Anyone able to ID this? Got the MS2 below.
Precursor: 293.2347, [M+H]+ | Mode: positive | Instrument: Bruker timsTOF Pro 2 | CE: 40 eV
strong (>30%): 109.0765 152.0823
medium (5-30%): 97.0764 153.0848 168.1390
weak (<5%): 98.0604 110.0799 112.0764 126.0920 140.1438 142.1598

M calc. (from [M+H]+): 293.2347 - 1.0073 = 292.2274 Da
Note: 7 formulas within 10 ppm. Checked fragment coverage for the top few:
C13H29FN4O2 -0.1 ppm, 2%
C16H28N4O +3.8 ppm, 96%
C9H25FN10 +9.1 ppm, 9%
Evidence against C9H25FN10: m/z 168.1390 is matched only by C10H18NO+ from C16H28N4O.
The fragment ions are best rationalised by C16H28N4O (delta +3.8 ppm, RDBE 5).
So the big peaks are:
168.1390 C10H18NO+, loss of C6H11N3
152.0823 C7H10N3O+, loss of C9H19N
109.0765 C6H9N2+, loss of C10H20N2O
97.0764 C5H9N2+, loss of C11H20N2O
Explained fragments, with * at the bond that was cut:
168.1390 *C(=O)N1CCCCC1CC(C)C
152.0823 *C(=O)NCc1cnn(C)c1C
109.0765 *Cc1cnn(C)c1C
97.0764 *c1cnn(C)c1C
The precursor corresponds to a C16H28N4O species with structure Cn1ncc(CNC(=O)N2CCCCC2CC(C)C)c1C.
